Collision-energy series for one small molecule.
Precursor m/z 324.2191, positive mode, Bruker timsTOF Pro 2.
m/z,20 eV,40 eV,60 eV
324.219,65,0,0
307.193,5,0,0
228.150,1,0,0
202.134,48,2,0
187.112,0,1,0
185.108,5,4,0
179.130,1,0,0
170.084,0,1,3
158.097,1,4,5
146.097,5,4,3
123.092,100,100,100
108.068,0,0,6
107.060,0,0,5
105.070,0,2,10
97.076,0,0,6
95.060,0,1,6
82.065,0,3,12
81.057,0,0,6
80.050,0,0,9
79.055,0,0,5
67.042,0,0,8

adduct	[M+H]+
fragments	202.134 C12H16N3+, 123.092 C7H11N2+, 105.070 C8H9+
formula	C19H25N5
smiles	n1cc(NC(C)c2cc(C)n(C)n2)c(C)n1-c1cc(C)ccc1C
